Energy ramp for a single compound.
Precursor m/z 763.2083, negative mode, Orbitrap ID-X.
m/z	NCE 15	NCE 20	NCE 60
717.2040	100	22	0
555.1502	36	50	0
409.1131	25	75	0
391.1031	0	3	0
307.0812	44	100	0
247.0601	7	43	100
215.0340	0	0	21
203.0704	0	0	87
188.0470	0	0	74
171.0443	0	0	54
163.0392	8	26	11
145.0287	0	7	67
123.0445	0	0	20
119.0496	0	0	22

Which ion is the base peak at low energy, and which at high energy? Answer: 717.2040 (C34H37O17-) and 247.0601 (C13H11O5-), respectively.
1. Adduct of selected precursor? [M+HCOO]-
2. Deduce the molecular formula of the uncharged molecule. C34H38O17
3. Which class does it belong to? Organic oxygen compounds / Organooxygen compounds
4. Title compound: Aloenin B
5. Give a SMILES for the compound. COc1cc(-c2c(C)cc(OC3OC(CO)C(O)C(O)C3O)cc2OC2OC(CO)C(O)C(O)C2OC(=O)C=Cc2ccc(O)cc2)oc(=O)c1
